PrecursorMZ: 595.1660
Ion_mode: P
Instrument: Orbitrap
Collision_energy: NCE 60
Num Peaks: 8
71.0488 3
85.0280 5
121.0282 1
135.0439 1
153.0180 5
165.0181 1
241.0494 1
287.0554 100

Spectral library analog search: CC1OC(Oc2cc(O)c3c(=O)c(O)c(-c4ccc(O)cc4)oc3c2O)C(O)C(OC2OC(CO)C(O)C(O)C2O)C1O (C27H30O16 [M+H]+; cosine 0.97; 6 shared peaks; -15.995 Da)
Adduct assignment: [M+H]+
Possible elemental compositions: C27H30O15 (+0.4 ppm), C27H33Cl2F4N2O2P (-0.9 ppm), C43H21F3 (-1.4 ppm), C21H31F5N4O6S2 (-3.0 ppm), C32H33Cl2N2O3P (-3.1 ppm); 451 CHNOPSFCl formulas within 5 ppm
Assigned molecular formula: C27H30O15
From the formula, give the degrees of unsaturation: 13
